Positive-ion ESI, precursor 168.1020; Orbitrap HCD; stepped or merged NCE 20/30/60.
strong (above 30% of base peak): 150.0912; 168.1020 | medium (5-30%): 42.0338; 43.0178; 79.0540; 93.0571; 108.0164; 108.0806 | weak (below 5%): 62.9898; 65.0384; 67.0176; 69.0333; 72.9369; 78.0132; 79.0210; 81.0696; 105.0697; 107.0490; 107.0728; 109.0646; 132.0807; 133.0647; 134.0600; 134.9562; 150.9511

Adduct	[M+H]+
Formula	C9H13NO2
Smiles	CC(=O)C1=C(C)NC(C)CC1=O
